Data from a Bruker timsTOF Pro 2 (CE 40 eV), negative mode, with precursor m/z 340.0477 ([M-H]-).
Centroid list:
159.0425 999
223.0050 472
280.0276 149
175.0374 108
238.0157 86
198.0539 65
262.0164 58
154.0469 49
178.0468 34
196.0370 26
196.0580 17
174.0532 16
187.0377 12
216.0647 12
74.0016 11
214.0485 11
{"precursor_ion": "C12H13F3NO5S-", "formula": "C12H14F3NO5S", "smiles": "COC(=O)C(O)CNS(=O)(=O)c1ccc(C(F)(F)F)cc1C", "name": "methyl 2-hydroxy-3-[2-methyl-4-(trifluoromethyl)benzenesulfonamido]propanoate"}
